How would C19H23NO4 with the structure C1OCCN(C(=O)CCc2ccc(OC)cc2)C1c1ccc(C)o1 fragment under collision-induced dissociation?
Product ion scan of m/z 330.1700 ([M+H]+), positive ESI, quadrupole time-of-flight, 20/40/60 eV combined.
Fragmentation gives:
<moz>77.039 78.046 86.060 91.055 121.066 206.118</moz>
<relInt>6 3 6 5 100 63</relInt>
<annotation>"C6H5+" "C6H6+" "C4H8NO+" "C7H7+" "C8H9O+" "C12H16NO2+"</annotation>
CCS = 178.6
